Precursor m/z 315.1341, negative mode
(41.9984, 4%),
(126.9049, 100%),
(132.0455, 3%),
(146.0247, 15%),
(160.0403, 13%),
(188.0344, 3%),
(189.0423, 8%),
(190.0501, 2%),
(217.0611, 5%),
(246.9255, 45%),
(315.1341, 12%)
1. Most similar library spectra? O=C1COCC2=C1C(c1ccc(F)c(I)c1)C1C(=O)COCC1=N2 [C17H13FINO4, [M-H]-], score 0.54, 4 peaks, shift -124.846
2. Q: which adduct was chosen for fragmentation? [M-H]-
3. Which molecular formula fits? C17H20N2O4
4. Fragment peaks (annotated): 217.0611 C11H9N2O3-; 189.0423 C10H7NO3-; 160.0403 C9H6NO2-; 146.0247 C8H4NO2-; 41.9984 CNO-
5. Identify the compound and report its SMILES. c12ccccc1c(=O)n(CC1COC3(CCCCC3)O1)[nH]c2=O
6. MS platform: Orbitrap ID-X, MSn scans merged into one pseudo-MS2
7. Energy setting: NCE 20/30/40/60 merged
